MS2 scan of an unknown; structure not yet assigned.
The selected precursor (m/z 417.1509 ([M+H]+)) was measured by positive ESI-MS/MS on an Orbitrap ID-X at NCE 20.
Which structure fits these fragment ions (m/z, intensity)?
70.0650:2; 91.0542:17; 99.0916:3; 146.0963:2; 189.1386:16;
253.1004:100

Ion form [M+H]+; neutral M computed as 417.1509 - 1.0073 = 416.1436.
Mass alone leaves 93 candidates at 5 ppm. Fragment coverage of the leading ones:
C19H18F6N4 +0.1 ppm, 100%
C27H17FN4 -0.2 ppm, 100%
C19H21FN6O2S +1.3 ppm, 100%
No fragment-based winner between C19H21FN6O2S and C19H18F6N4; C19H21FN6O2S is assigned (+1.3 ppm, RDBE 12).
Fragment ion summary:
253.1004 C12H17N2O2S+, loss of C7H5FN4
91.0542 C7H7+, loss of C12H15FN6O2S; benzyl/tropylium
Observed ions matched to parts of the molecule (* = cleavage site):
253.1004 *CN1CCN(S(=O)(=O)Cc2ccccc2)CC1
91.0542 *Cc1ccccc1
Compound: O=S(=O)(Cc1ccccc1)N1CCN(Cc2nnnn2-c2cccc(F)c2)CC1; Formula: C19H21FN6O2S
Similar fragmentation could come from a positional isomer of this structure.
